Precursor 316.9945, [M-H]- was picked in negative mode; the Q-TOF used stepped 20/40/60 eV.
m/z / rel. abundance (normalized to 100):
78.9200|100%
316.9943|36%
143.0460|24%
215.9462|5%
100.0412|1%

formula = C11H12BrFN2O3
smiles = CONC(=O)CCNC(=O)c1cc(F)ccc1Br
